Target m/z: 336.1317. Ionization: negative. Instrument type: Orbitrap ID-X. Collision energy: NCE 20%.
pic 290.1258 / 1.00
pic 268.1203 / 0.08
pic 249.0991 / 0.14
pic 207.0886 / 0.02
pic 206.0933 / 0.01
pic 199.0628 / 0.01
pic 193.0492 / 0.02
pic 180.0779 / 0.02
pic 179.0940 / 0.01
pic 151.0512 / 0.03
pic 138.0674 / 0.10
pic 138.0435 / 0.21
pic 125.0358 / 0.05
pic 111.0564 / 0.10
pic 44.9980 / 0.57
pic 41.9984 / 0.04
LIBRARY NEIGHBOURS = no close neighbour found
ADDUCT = [M+HCOO]-
CANDIDATE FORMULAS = C13H17N5O3 (+1.2 ppm), C8H20F3N5OS (-2.0 ppm), C10H18FN5O4 (-2.7 ppm), C10H21ClF3N3O (+3.3 ppm), C11H22N3O4P (-4.5 ppm); 9 CHNOPSFCl formulas within 5 ppm
FORMULA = C13H17N5O3
FRAGMENTS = 290.1258 C13H16N5O3-; 249.0991 C11H13N4O3-; 138.0435 C6H6N2O2-
SMILES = C(C(=O)Nc1c(C)noc1C)n1nc2n(c1=O)CCCC2
